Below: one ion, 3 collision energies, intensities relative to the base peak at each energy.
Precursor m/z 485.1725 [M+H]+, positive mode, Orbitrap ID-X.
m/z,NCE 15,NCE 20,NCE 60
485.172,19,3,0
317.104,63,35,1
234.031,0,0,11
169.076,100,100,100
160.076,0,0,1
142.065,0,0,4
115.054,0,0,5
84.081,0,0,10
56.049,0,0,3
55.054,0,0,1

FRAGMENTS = 317.104 C13H16F3N4S+; 234.031 C8H7F3N3S+; 169.076 C11H9N2+
FORMULA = C24H23F3N6S
SMILES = Cc1c(CN2CCC(Nc3ncnc4sc(CC(F)(F)F)cc34)CC2)ccc2[nH]c(C#N)cc12
